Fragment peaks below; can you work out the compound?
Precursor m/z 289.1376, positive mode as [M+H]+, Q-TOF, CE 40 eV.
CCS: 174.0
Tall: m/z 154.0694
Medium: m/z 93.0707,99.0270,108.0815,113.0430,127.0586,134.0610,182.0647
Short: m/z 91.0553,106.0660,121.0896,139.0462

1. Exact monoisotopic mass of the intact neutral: 288.1296
2. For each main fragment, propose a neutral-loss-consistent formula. 182.0647 C9H12NOS+; 154.0694 C8H12NS+; 134.0610 C8H8NO+; 108.0815 C7H10N+; 93.0707 C7H9+
3. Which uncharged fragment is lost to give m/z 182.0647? C7H9N
4. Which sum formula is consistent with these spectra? C16H20N2OS
5. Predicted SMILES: C(C(=O)Nc1cccc(C)c1)c1nc(C(C)(C)C)cs1
